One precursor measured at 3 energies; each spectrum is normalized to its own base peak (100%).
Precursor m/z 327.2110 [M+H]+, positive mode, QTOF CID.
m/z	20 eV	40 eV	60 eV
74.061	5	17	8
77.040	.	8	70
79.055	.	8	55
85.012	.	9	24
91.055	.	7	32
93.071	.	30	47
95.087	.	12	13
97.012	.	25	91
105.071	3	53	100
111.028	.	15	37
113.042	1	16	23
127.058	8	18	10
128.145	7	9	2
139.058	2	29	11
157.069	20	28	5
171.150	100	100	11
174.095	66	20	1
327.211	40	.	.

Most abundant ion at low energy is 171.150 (C9H19N2O+); at high energy it is 105.071 (C8H9+).
1. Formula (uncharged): C17H30N2O2S
2. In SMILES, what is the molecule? O=C(NCCC1CCCCC1)NC1CCOC2(CCSC2)C1
